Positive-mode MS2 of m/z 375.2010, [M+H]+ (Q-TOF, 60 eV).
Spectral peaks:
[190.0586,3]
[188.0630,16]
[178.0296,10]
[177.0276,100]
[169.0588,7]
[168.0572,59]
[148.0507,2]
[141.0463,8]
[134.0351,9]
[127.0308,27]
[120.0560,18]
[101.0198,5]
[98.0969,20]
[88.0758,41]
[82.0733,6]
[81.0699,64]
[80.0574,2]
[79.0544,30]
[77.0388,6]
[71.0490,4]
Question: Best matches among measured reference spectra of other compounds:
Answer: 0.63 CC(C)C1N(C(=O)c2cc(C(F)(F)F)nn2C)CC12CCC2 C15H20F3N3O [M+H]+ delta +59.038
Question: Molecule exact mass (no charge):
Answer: 374.1930
Question: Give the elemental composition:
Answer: C17H25F3N4O2
Question: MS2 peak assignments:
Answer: 177.0276 C6H4F3N2O+; 168.0572 C7H7FN3O+; 81.0699 C6H9+
Question: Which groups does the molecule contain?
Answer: amide; pyrazole; trifluoromethyl
Question: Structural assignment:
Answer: CCCC(=O)NC1CCC(N(C)C(=O)c2cnn(C)c2C(F)(F)F)CC1
